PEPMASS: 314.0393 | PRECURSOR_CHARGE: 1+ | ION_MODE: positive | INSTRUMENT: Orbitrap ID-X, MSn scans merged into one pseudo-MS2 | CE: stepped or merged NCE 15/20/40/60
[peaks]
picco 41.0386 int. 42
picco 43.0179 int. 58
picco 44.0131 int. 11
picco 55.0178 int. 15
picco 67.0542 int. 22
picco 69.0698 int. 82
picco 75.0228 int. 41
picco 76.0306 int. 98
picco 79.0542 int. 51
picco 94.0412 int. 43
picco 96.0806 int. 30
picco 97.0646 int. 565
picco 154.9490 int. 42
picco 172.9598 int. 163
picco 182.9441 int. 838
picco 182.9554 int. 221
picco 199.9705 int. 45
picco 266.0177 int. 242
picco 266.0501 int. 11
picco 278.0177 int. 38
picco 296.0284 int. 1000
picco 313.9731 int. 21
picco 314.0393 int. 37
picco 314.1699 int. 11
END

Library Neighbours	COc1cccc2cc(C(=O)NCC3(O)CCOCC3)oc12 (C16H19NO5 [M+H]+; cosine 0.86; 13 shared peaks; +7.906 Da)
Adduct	[M+H]+
Formula	C13H16BrNO3
Fragments	296.0284 C13H15BrNO2+; 266.0177 C12H13BrNO+; 182.9441 C7H4BrO+; 97.0646 C6H9O+; 79.0542 C6H7+; 76.0306 C6H4+; 69.0698 C5H9+; 43.0179 C2H3O+
Neutral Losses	H2O (water) to 296.0284
Smiles	O=C(NCC1(O)CCOCC1)c1cccc(Br)c1
